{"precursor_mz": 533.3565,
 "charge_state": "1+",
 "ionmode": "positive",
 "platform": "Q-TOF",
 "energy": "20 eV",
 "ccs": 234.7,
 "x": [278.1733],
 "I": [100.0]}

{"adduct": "[2M+Na]+", "formula": "C14H25NO3", "fragments": "278.1733 C14H25NNaO3+"}
